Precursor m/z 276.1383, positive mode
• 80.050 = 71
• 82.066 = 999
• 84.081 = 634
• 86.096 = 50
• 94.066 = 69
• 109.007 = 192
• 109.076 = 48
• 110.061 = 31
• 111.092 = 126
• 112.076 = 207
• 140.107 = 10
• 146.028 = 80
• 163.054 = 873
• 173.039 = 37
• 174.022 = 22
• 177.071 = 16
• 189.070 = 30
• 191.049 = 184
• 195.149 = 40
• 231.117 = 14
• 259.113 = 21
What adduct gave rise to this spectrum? [M+H]+. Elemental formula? C11H21N3O3S. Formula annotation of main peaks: 191.049 C6H11N2O3S+, 163.054 C5H11N2O2S+, 112.076 C6H10NO+, 84.081 C5H10N+, 82.066 C5H8N+. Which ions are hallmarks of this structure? 84.081 = tetrahydropyridinium (piperidine type). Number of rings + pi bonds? 3. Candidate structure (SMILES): NS(=O)(=O)N1CCC(C(=O)NC2CCCC2)CC1. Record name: N-cyclopentyl-1-sulfamoylpiperidine-4-carboxamide. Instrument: Bruker timsTOF Pro 2. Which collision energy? 40 eV. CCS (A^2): 164.5.
